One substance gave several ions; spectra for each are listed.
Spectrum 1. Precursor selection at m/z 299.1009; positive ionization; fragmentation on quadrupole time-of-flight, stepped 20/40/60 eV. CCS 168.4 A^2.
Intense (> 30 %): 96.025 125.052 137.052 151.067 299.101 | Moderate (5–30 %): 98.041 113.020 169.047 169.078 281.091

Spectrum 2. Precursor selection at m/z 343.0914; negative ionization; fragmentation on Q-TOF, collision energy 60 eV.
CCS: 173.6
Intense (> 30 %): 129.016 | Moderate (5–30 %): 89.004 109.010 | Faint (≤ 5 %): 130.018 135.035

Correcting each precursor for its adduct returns 298.0936 from 299.1009 as [M+H]+; 298.0932 from 343.0914 as [M+HCOO]-.
{"formula": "C14H13F3N2O2", "fragments": "from the [M+H]+ precursor, 281.091 C14H12F3N2O+", "smiles": "c1(F)ccc(NCC(O)COc2ccc(F)c(F)c2)nc1"}
